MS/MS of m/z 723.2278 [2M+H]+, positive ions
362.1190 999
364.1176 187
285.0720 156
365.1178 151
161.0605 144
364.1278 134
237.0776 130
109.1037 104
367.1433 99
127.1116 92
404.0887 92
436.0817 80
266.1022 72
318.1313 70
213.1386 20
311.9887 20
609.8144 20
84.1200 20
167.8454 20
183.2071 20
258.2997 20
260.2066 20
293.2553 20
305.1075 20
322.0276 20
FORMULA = C16H24ClNO4S
RDBE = 5
GROUPS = methoxy, sulfonamide, benzene ring, aryl chloride
SMILES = COc1cc(C)c(S(=O)(=O)NC2CCOC(C(C)C)C2)cc1Cl
INSTRUMENT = Bruker timsTOF Pro 2
COLLISION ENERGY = 20/40/60 eV combined
CCS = 243.1
